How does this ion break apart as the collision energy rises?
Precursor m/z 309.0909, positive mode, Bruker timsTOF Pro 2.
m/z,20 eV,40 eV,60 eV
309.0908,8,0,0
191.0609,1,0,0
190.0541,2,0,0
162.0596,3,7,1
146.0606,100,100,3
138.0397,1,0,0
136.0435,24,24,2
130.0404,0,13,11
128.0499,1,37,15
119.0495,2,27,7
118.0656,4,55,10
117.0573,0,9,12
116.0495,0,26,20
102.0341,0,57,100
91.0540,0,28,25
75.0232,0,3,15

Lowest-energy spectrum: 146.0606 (C9H8NO+) on top. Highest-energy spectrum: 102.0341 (C7H4N+) on top.
Adduct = [M+H]+
Fragments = 146.0606 C9H8NO+; 136.0435 C4H10NO2S+; 130.0404 C9H6O+; 128.0499 C9H6N+; 119.0495 C8H7O+; 118.0656 C8H8N+; 117.0573 C8H7N+; 116.0495 C8H6N+
Formula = C14H16N2O4S
Smiles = CC(Oc1ccc(C#N)cc1)C(=O)N1CCS(=O)(=O)CC1
